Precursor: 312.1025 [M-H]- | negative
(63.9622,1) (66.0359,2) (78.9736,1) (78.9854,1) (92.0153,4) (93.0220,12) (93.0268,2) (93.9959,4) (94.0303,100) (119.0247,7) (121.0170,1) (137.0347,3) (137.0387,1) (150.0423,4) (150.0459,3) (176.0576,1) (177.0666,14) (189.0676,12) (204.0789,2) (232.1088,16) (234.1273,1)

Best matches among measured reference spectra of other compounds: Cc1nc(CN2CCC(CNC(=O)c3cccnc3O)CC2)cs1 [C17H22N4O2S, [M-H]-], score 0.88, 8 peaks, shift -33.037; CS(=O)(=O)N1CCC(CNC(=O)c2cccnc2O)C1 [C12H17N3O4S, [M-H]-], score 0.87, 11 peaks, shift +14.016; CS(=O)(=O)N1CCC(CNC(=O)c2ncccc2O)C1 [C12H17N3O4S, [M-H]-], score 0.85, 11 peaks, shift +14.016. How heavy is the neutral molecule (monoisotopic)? 313.1096. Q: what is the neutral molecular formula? C13H19N3O4S. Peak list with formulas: 232.1088 C12H14N3O2-; 189.0676 C10H9N2O2-; 177.0666 C9H9N2O2-; 94.0303 C5H4NO-; 93.0220 C5H3NO-. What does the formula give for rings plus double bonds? 6. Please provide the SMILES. CS(=O)(=O)N1CCC(CNC(=O)c2cccnc2O)CC1. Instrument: Bruker timsTOF Pro 2. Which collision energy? 60 eV. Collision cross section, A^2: 167.1.
